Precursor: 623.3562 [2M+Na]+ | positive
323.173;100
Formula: C18H24N2O2
Fragments: 323.173 C18H24N2NaO2+
Instrument: Bruker timsTOF Pro 2
Collision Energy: 20/40/60 eV combined
Ccs: 253.9
